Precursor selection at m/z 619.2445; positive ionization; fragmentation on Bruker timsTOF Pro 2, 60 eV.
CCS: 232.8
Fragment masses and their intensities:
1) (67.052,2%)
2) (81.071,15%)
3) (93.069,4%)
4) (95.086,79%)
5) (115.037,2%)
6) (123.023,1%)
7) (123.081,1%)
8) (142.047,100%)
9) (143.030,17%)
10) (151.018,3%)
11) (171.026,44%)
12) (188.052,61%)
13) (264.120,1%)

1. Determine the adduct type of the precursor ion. [2M+H]+
2. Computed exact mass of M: 309.1176
3. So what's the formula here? C16H17F2NO3
4. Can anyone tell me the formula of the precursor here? C32H35F4N2O6+
5. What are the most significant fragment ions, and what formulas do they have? 188.052 C8H8F2NO2+, 171.026 C8H5F2O2+, 143.030 C7H5F2O+, 142.047 C7H6F2N+, 95.086 C7H11+
6. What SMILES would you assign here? O=C(CC1=CCCCC1)NC(C(=O)O)c1cc(F)ccc1F
7. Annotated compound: 2-[2-(cyclohex-1-en-1-yl)acetamido]-2-(2,5-difluorophenyl)acetic acid
